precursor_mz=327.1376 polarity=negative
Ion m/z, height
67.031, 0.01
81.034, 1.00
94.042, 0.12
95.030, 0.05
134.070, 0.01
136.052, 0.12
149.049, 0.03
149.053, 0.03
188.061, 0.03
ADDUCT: [M-H]-
CANDIDATE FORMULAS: C16H17FN6O (+0.3 ppm), C14H26ClFO5 (-1.2 ppm), C19H16N6 (+3.8 ppm); 47 CHNOPSFCl formulas within 10 ppm
FORMULA: C16H17FN6O
PRECURSOR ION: C16H16FN6O-
RDBE: 11
SMILES: Cc1n[nH]c(C)c1NC(=O)Nc1ccnn1Cc1ccc(F)cc1
INSTRUMENT: Bruker timsTOF Pro 2
COLLISION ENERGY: 60 eV
CCS: 179.1
